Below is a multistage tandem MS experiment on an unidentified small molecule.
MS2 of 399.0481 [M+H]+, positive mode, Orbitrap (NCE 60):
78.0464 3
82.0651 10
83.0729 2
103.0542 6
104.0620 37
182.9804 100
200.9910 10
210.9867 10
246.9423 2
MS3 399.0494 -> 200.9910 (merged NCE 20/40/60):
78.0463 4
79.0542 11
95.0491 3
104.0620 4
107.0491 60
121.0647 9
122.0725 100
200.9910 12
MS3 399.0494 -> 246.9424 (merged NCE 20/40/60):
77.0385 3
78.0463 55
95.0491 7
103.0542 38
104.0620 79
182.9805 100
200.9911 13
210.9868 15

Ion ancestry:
C15H20BrN4O2S+ -(C7H12N4)-> C8H8BrO2S+
Formula	C15H19BrN4O2S
Smiles	Cc1cc(Br)cc(C)c1S(=O)(=O)N1CCCC(n2cncn2)C1
Name	1-(4-bromo-2,6-dimethylbenzenesulfonyl)-3-(1H-1,2,4-triazol-1-yl)piperidine
